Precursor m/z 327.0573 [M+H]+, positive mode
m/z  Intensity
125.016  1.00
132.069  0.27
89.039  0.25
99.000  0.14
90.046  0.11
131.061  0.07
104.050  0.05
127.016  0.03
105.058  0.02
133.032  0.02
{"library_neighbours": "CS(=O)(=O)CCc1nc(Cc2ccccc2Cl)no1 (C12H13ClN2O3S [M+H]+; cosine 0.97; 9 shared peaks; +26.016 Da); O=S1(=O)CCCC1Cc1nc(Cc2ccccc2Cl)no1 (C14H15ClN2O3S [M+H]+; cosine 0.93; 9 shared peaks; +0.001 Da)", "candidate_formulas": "C9H12F2N4O5S (+1.2 ppm), C14H15ClN2O3S (+2.6 ppm), C8H16ClN6O2PS (+5.7 ppm), C18H15O2PS (-9.2 ppm); 107 CHNOPSFCl formulas within 10 ppm", "formula": "C14H15ClN2O3S", "precursor_ion": "C14H16ClN2O3S+", "fragments": "132.069 C8H8N2+, 131.061 C8H7N2+, 125.016 C7H6Cl+, 90.046 C7H6+, 89.039 C7H5+", "smiles": "C1CS(=O)(=O)CC1Cc1nc(Cc2ccccc2Cl)no1", "instrument": "Bruker timsTOF Pro 2", "collision_energy": "60 eV", "ccs": "165.9"}
